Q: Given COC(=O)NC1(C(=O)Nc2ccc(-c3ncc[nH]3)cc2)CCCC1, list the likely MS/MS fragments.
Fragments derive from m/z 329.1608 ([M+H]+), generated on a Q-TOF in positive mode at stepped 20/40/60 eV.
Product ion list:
(329.1629,100%)
(226.1349,44%)
(160.0878,33%)
(186.0672,28%)
(254.1300,11%)
(142.0873,10%)
(161.0782,9%)
(297.1358,7%)
(218.0936,5%)
(144.0695,4%)
(159.0803,3%)
(145.0407,2%)
